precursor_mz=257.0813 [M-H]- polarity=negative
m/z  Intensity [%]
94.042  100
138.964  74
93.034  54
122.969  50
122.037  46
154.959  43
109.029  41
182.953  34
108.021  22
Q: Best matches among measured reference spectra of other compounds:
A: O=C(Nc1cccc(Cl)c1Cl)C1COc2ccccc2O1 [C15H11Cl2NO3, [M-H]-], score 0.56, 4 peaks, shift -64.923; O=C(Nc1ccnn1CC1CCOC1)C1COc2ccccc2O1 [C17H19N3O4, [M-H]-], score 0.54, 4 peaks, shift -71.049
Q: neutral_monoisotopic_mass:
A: 258.0892
Q: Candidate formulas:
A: C7H18N2O6S (+0.1 ppm), C10H15ClN4O2 (+0.9 ppm), C9H15N4O3P (+1.5 ppm), C15H14O4 (-2.5 ppm), C16H15FS (+2.8 ppm); 12 CHNOPSFCl formulas within 5 ppm
Q: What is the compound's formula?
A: C15H14O4
Q: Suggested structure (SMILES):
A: O=C(O)Cc1ccc(OCc2ccccc2)c(O)c1
Q: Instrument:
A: Orbitrap ID-X
Q: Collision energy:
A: 60% (normalized)
